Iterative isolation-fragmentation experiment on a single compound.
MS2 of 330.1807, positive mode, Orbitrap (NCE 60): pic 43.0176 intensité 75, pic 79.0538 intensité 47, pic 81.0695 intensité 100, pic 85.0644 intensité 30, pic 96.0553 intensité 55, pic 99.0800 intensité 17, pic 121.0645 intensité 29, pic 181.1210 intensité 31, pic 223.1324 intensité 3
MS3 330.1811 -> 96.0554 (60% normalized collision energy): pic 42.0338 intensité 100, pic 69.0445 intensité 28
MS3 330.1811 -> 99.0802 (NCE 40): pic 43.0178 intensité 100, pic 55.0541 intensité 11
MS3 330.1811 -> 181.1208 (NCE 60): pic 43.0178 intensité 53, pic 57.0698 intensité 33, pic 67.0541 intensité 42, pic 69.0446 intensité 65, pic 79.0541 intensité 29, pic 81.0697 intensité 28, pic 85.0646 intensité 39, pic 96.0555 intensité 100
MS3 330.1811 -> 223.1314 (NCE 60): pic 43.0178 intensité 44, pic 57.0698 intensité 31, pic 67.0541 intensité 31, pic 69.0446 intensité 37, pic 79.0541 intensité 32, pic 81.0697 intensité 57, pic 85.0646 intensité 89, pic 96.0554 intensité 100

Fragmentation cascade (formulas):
C18H24N3O3+ -(C14H18O3)-> C4H6N3+
C18H24N3O3+ -(C12H13N3O2)-> C6H11O+
C18H24N3O3+ -(C9H9O2)-> C9H15N3O+
C18H24N3O3+ -(C7H7O)-> C11H17N3O2+
1. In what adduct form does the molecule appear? [M+H]+
2. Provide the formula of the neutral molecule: C18H23N3O3
3. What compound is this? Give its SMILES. Cc1ccccc1OCC(=O)Nc1cnn(CC2CCCCO2)c1
